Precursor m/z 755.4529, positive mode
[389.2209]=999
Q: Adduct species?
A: [2M+Na]+
Q: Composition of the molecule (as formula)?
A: C23H30N2O2
Q: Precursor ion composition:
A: C46H60N4NaO4+
Q: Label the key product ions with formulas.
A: 389.2209 C23H30N2NaO2+
Q: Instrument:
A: Bruker timsTOF Pro 2
Q: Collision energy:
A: 40 eV
Q: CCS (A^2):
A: 268.4
